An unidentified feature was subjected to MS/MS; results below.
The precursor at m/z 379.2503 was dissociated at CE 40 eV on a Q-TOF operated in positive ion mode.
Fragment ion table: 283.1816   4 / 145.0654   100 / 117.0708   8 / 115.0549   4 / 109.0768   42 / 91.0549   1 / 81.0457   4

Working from [M+H]+: M = 379.2503 - 1.0073 = 378.2430 Da.
Accurate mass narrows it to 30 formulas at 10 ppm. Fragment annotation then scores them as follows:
C20H31FN4O2 -0.2 ppm, 98%
C21H35N2O2P -1.6 ppm, 98%
C23H30N4O +2.8 ppm, 100%
C16H27FN10 +6.9 ppm, 100%
Spectrum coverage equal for C23H30N4O and C16H27FN10. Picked C23H30N4O, +2.8 ppm, RDBE 11.
Main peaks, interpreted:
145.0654 C10H9O+, loss of C13H22N4
117.0708 C9H9+, loss of C14H22N4O
115.0549 C9H7+, loss of C14H24N4O
109.0768 C6H9N2+, loss of C17H22N2O
81.0457 C4H5N2+, loss of C19H26N2O
Structure: CCn1ccnc1CN(C(=O)c1ccc2c(c1)CCC2)C1CC12CCNCC2 (C23H30N4O).
